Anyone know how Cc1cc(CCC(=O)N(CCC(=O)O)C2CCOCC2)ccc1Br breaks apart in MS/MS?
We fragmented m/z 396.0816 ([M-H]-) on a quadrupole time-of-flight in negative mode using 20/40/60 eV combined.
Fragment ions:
[78.920]=0.22 Br-
[172.098]=1.00 C8H14NO3-
[222.976]=0.03 C10H8BrO-
[324.062]=0.60 C15H19BrNO2-
[396.082]=0.43 C18H23BrNO4-
